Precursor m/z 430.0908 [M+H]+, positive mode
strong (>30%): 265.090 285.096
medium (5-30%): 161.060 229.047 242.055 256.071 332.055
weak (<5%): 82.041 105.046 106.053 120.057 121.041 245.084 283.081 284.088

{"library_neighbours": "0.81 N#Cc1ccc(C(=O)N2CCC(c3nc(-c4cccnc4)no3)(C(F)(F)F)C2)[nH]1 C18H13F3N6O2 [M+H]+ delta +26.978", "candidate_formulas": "C15H14F3N7O3S (+1.0 ppm), C22H14F3NO5 (+2.6 ppm), C18H21Cl2N3O5 (-5.4 ppm); 256 CHNOPSFCl formulas within 10 ppm", "formula": "C15H14F3N7O3S", "fragments": "332.055 C12H10N7O3S+; 285.096 C12H12F3N4O+; 265.090 C12H11F2N4O+", "smiles": "Cn1nncc1S(=O)(=O)N1CCC(c2nc(-c3ccncc3)no2)(C(F)(F)F)C1", "instrument": "Bruker timsTOF Pro 2", "collision_energy": "40 eV", "ccs": "185.9"}
